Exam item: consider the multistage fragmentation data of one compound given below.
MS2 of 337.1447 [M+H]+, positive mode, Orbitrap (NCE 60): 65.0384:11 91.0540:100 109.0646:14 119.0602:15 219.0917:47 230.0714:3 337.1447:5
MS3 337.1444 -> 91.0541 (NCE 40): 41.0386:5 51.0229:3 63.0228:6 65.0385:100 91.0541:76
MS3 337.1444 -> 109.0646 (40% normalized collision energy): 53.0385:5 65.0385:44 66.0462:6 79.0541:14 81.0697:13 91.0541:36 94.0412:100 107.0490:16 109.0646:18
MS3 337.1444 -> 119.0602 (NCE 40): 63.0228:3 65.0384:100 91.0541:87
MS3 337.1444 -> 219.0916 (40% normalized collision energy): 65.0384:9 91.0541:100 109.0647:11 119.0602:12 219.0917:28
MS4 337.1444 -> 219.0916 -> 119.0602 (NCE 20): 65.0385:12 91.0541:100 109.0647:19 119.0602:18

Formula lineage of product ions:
C22H17N4+ -(C15H10N4)-> C7H7+
C22H17N4+ -(C15H10N2)-> C7H7N2+
C22H17N4+ -(C7H6N2)-> C15H11N2+ -(C8H4)-> C7H7N2+
{"formula": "C22H16N4", "smiles": "Cc1ccc(-c2nnc(-n3cnc4ccccc43)c3ccccc23)cc1"}
